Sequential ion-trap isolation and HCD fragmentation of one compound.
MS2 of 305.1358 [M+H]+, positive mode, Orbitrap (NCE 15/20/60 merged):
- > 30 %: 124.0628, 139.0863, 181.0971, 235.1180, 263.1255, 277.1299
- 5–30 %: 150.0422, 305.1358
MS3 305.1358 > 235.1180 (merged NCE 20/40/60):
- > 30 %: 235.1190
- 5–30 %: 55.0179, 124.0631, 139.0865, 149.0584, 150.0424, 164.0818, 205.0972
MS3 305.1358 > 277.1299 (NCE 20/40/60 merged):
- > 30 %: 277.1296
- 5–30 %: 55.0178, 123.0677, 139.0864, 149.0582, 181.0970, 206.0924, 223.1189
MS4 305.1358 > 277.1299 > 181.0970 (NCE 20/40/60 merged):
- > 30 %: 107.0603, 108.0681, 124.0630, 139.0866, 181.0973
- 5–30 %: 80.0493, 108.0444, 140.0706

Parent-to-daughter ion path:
C13H17N6O3+ -(N2)-> C13H17N4O3+ -(C4H4N2O)-> C9H13N2O2+
FORMULA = C13H16N6O3
SMILES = COc1ccc(NC(C)=O)cc1NC(=O)CCn1cnnn1
